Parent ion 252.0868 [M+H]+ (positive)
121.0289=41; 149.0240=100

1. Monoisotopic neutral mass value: 251.0794
2. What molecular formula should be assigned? C12H13NO5
3. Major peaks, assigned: 149.0240 C8H5O3+; 121.0289 C7H5O2+
4. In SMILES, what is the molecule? COC(=O)C(C)NC(=O)c1ccc2c(c1)OCO2
5. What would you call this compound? methyl (2S)-2-[(1,3-dioxaindan-5-yl)formamido]propanoate
6. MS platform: Bruker timsTOF Pro 2
7. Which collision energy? 40 eV
8. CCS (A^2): 151.6
